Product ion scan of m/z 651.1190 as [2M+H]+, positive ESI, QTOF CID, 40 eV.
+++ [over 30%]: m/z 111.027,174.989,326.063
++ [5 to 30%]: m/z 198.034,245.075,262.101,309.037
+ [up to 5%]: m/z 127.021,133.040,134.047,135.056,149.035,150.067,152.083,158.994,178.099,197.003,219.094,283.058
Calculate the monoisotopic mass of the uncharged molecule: 325.0555
PRECURSOR_FORMULA: C26H31N6O6S4+
Fragmentation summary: 174.989 C6H7O2S2+, 111.027 C6H7S+
Looking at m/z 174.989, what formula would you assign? C6H7O2S2+
Molecular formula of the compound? C13H15N3O3S2
Ring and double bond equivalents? 8
Substructures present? aniline nitrogen; sulfonamide; urea; benzene ring; thiophene
Write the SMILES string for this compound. CCc1ccc(S(=O)(=O)Nc2cccc(NC(N)=O)c2)s1
